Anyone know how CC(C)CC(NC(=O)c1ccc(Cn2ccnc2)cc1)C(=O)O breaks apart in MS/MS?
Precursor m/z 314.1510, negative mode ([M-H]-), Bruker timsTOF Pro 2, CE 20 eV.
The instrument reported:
strong (>30%): 157.077 [C10H9N2-] 270.162 [C16H20N3O-] 314.152 [C17H20N3O3-]
medium (5-30%): 202.124 [C13H16NO-]
weak (<5%): 67.031 [C3H3N2-]
